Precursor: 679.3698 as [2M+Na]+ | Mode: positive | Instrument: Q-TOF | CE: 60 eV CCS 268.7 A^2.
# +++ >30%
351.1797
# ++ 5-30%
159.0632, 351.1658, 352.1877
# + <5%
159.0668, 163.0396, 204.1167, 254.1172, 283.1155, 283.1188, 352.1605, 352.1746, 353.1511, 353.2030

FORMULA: C18H24N4O2
SMILES: CCn1cnnc1CNC(=O)C(OC1CCCC1)c1ccccc1
